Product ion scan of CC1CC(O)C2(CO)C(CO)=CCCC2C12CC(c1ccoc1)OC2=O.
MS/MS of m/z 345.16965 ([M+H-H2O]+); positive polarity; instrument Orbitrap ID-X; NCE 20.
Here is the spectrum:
{281.15408, 1000} <C19H21O2+>,{327.15951, 894} <C20H23O4+>,{95.04875, 709} <C6H7O+>,{299.16492, 619} <C19H23O3+>,{253.15869, 582} <C18H21O+>,{309.14905, 495} <C20H21O3+>,{263.14313, 492} <C19H19O+>,{205.12251, 412} <C13H17O2+>,{215.10666, 363} <C14H15O2+>,{233.11771, 310} <C14H17O3+>,{231.13805, 257} <C15H19O2+>,{269.15420, 231} <C18H21O2+>,{265.15900, 218} <C19H21O+>,{185.13245, 209} <C14H17+>,{315.15921, 193} <C19H23O4+>,{213.12761, 167} <C15H17O+>
